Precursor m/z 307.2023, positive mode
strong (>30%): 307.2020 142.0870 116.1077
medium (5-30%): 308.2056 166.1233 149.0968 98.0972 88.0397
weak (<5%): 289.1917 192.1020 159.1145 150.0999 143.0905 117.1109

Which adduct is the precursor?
[M+H]+
Exact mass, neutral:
306.1943
Which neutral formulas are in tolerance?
C17H26N2O3 (+2.2 ppm), C15H23FN6 (-5.9 ppm), C10H23FN8O2 (+7.3 ppm), C12H24F2N6O (-9.6 ppm); 14 CHNOPSFCl formulas within 10 ppm
Elemental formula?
C17H26N2O3
Which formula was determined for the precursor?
C17H27N2O3+
Write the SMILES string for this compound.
Cc1cc(CCNC(=O)N2CCCC(CO)C2)cc(C)c1O
Which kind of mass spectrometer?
Bruker timsTOF Pro 2
Which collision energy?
20 eV
Collision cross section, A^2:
169.0
